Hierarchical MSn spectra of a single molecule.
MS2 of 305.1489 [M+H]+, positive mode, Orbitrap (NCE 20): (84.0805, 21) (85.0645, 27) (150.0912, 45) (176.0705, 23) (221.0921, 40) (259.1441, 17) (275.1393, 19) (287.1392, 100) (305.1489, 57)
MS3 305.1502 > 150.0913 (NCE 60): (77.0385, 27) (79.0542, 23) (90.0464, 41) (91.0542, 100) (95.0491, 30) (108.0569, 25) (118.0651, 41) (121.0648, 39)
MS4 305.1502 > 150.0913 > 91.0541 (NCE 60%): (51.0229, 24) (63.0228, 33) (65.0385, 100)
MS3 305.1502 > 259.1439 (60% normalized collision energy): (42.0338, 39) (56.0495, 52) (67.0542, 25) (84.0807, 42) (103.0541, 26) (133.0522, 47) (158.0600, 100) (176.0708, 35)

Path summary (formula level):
C16H21N2O4+ -(C7H9NO3)-> C9H12NO+ -(C2H5NO)-> C7H7+
C16H21N2O4+ -(CH2O2)-> C15H19N2O2+
{"formula": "C16H20N2O4", "smiles": "COc1cccc(CC2NC(=O)N(C3CCOC3C)C2=O)c1"}
